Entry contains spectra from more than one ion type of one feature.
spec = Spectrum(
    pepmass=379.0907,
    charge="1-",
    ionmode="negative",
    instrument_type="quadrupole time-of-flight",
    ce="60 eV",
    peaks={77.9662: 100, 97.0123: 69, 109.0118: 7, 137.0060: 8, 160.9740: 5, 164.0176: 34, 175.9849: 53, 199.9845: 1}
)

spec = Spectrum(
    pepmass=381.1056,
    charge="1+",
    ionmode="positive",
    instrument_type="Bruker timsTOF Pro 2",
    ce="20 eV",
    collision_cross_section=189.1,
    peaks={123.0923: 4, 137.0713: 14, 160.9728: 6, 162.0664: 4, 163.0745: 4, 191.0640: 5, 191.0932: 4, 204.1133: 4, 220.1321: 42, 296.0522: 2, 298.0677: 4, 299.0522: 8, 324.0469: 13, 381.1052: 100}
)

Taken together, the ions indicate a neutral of 380.0980 from 379.0907 as [M-H]-, 380.0983 from 381.1056 as [M+H]+.
- Identify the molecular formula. C16H20N4O3S2
- Which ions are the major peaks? from the [M-H]- precursor, 175.9849 C5H6NO2S2-, 160.9740 C5H5O2S2-, 97.0123 C5H5S-, 77.9662 NO2S-
- Structure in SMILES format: Cc1csc(S(=O)(=O)NC2CC(=O)N(C3CC3)C2c2ccnn2C)c1
